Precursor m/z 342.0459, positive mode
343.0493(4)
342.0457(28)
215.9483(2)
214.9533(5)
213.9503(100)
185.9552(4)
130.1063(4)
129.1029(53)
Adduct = [M+H]+
Formula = C13H16BrN3O3
Precursor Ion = C13H17BrN3O3+
Smiles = O=C(Cn1cc(Br)ccc1=O)N1CCOC2CNCC21
Instrument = Bruker timsTOF Pro 2
Collision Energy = 20 eV
Ccs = 166.1
